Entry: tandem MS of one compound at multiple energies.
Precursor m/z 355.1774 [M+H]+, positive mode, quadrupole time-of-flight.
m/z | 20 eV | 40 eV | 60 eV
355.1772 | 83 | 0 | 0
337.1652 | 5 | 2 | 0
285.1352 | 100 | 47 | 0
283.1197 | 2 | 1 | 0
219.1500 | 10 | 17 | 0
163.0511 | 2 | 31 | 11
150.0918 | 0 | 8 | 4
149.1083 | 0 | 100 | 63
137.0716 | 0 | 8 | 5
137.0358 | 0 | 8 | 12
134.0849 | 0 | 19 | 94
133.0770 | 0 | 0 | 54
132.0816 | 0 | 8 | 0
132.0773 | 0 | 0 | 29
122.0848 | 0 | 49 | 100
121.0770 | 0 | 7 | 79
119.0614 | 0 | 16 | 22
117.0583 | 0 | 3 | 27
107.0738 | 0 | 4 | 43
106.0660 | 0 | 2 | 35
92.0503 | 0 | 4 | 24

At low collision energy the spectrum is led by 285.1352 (C15H17N4O2+); at high energy, 122.0848 (C7H10N2+) takes over.
1. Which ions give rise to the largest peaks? 285.1352 C15H17N4O2+, 219.1500 C13H19N2O+, 163.0511 C8H7N2O2+, 149.1083 C9H13N2+, 137.0358 C6H5N2O2+, 134.0849 C8H10N2+, 133.0770 C8H9N2+, 122.0848 C7H10N2+
2. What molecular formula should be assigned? C19H22N4O3
3. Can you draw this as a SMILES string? Cc1ccc(NC(=O)C(C)C)cc1NCCn1c(=O)oc2cccnc21
4. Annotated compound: 2-methyl-N-{4-methyl-3-[(2-{2-oxo-2H,3H-[1,3]oxazolo[4,5-b]pyridin-3-yl}ethyl)amino]phenyl}propanamide
